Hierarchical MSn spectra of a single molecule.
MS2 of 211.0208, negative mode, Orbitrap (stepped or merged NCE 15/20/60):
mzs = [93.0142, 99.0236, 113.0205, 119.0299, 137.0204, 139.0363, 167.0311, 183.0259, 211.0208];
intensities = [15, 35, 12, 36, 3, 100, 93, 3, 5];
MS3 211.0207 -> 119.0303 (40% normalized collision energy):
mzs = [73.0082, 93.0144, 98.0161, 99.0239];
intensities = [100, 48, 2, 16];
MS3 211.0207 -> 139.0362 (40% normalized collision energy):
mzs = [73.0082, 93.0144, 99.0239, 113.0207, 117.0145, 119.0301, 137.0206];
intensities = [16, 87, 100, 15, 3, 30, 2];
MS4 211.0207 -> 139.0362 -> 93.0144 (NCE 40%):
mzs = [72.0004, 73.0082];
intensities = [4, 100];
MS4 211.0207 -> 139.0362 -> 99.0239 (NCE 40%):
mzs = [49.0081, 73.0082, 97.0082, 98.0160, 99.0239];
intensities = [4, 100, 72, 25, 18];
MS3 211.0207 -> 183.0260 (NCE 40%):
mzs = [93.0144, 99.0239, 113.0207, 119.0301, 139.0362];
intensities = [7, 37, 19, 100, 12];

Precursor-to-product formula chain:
C10H5F2O3- -(C2HFO3)-> C8H4F-
C10H5F2O3- -(C2O3)-> C8H5F2- -(C2H3F)-> C6H2F-
C10H5F2O3- -(C2O3)-> C8H5F2- -(F2H2)-> C8H3-
C10H5F2O3- -(CO)-> C9H5F2O2-
- Identify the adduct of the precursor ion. [M-H]-
- What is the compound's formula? C10H6F2O3
- Best-matching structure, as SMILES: Cc1c(C(=O)O)oc2c(F)cc(F)cc12
